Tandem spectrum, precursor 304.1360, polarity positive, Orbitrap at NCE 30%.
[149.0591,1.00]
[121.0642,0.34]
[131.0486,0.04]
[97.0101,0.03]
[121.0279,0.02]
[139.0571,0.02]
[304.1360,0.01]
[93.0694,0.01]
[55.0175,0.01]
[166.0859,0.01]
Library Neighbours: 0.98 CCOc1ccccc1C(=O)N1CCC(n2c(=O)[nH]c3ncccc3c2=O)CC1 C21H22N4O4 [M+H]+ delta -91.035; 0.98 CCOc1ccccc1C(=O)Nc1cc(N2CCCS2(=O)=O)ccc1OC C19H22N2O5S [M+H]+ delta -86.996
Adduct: [M+H]+
Formula: C17H21NO2S
Smiles: CCOc1ccccc1C(=O)NCC(C)(C)c1ccsc1
